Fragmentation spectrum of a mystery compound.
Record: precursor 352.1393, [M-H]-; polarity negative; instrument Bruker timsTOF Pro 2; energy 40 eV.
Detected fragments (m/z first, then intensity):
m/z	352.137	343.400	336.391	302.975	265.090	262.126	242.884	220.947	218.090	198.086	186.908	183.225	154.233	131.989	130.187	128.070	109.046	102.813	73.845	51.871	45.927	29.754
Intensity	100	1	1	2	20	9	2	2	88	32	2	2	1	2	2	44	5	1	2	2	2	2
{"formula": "C16H18F3N5O", "smiles": "O=C(c1cc2n(n1)CCC2)N1CCCC(c2ncc(C(F)(F)F)[nH]2)C1"}
